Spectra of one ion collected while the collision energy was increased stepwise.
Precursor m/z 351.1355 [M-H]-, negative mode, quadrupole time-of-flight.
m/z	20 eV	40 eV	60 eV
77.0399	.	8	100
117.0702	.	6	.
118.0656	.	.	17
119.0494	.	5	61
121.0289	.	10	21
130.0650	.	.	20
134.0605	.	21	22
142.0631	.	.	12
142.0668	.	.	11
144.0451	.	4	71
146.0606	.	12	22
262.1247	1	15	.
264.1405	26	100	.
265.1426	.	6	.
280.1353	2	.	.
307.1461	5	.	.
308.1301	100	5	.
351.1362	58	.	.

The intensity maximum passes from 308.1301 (C19H18NO3-) at low energy to 77.0399 (C6H5-) at high energy.
Neutral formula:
C20H20N2O4
Structural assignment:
NC(=O)C1(c2ccccc2)CCN(C(=O)c2ccc(C(=O)O)cc2)CC1
